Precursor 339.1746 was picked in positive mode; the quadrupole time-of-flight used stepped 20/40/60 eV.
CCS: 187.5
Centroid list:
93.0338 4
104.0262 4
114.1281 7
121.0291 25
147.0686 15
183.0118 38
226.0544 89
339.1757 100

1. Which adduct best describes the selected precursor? [M+H]+
2. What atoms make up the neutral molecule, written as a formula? C17H26N2O3S
3. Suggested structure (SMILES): CCC1CCCCN1CCNC(=O)c1ccc(S(C)(=O)=O)cc1
